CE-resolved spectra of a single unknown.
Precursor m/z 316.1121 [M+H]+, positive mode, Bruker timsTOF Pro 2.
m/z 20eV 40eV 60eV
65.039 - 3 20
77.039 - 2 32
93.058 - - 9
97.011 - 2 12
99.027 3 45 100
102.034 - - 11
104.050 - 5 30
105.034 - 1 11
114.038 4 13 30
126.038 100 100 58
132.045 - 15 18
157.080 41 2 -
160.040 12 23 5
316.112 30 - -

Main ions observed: 160.040 C9H6NO2+, 157.080 C7H13N2S+, 132.045 C8H6NO+, 126.038 C6H8NS+, 114.038 C5H8NS+, 104.050 C7H6N+, 102.034 C7H4N+, 97.011 C5H5S+. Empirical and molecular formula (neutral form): C16H17N3O2S. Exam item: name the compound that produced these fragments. 2-(1,2-benzoxazol-3-yl)-N-[(5-ethyl-1,3-thiazol-2-yl)methyl]-N-methylacetamide. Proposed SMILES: C(C(=O)N(C)Cc1ncc(CC)s1)c1noc2ccccc12.
